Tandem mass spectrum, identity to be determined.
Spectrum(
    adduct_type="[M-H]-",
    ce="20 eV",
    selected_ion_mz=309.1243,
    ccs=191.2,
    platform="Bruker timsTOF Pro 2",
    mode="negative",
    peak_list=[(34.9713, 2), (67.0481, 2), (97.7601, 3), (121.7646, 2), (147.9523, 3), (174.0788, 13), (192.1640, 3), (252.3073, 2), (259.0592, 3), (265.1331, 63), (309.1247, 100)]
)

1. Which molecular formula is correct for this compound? C18H18N2O3
2. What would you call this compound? 3-({4-oxa-1,10-diazatricyclo[7.3.1.0,5,13]trideca-5,7,9(13)-trien-10-yl}methyl)benzoic acid
3. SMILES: O=C(O)c1cccc(CN2CCN3CCOc4cccc2c43)c1
